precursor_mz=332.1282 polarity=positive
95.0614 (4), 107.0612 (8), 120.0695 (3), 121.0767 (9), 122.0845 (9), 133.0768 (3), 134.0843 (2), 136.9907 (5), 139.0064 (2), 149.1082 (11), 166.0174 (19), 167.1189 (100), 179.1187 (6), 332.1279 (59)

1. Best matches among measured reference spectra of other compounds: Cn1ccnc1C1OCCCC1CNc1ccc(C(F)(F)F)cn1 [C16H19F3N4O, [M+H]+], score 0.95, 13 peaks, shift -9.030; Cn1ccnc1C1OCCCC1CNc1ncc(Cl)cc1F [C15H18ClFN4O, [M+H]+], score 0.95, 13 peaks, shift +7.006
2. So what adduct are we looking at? [M+H]+
3. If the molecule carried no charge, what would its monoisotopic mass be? 331.1200
4. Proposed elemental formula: C16H18ClN5O
5. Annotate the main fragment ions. 167.1189 C9H15N2O+; 166.0174 C7H5ClN3+; 149.1082 C9H13N2+; 122.0845 C7H10N2+; 121.0767 C7H9N2+
6. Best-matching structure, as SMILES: Cn1ccnc1C1OCCCC1CNc1ccc(Cl)c(C#N)n1
7. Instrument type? Bruker timsTOF Pro 2
8. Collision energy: stepped 20/40/60 eV
9. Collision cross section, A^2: 173.0
